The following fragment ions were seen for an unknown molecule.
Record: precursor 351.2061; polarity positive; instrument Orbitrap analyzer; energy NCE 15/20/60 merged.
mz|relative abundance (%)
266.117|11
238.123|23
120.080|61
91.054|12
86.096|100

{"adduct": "[M+H]+", "neutral_mass": "350.1994", "neutral_losses": "C5H11N (piperidine) to 266.117", "formula": "C22H26N2O2", "smiles": "O=C(Cc1ccccc1)NC(Cc1ccccc1)C(=O)N1CCCCC1"}
